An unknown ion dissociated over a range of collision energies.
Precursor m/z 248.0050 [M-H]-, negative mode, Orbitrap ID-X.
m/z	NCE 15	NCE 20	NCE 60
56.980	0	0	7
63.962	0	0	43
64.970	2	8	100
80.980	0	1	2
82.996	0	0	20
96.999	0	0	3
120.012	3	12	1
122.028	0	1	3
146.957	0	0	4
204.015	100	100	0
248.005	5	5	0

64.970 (HO2S-) becomes the base peak at high energy, while 204.015 (C7H10NO2S2-) holds that role at low energy.
Interpreted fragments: 204.015 C7H10NO2S2-; 120.012 C3H6NO2S-; 82.996 C4H3S-; 64.970 HO2S-; 63.962 O2S-. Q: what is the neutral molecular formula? C8H11NO4S2. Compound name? 4-(propylsulfamoyl)thiophene-2-carboxylic acid. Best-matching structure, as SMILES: CCCNS(=O)(=O)c1csc(C(=O)O)c1.
